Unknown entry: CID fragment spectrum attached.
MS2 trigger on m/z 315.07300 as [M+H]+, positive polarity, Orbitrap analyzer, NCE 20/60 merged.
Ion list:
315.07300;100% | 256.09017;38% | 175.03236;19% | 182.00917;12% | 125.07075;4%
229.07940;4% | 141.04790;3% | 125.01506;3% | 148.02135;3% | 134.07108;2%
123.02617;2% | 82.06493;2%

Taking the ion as [M+H]+, the neutral mass is 315.07300 - 1.0073 = 314.0657 Da.
36 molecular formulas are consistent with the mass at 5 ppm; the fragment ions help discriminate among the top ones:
C14H16ClFN2OS +0.4 ppm, 84%
C15H14N4S2 -0.8 ppm, 92%
C13H16FN2O2PS +1.0 ppm, 84%
Best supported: C15H14N4S2, mass error -0.8 ppm, RDBE 11.
The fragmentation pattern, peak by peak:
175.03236 C9H7N2S+, loss of C6H8N2S
141.04790 C6H9N2S+, loss of C9H6N2S
The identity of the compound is c1(C)cc(C)nc(Sc2ncnc3sc4c(c23)CCC4)n1, formula C15H14N4S2.
